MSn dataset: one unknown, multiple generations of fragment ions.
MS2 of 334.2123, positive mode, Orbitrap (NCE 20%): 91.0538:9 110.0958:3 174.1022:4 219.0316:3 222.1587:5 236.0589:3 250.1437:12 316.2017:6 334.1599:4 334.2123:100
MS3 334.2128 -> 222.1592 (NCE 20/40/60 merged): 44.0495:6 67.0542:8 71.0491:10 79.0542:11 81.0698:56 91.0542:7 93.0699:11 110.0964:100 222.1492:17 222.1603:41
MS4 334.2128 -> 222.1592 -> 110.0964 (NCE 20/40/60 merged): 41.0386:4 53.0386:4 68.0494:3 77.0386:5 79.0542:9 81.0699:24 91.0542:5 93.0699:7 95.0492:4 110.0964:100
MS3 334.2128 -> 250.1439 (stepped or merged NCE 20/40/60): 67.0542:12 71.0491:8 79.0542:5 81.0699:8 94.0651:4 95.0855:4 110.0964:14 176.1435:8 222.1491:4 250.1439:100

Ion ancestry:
C18H28N3O3+ -(C6H8O2)-> C12H20N3O+ -(C5H8N2O)-> C7H12N+
1. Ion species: [M+H]+
2. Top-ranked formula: C18H27N3O3
3. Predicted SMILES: CC(C)c1noc(C23CCCC2CN(CC2(CC(=O)O)CC2)C3)n1
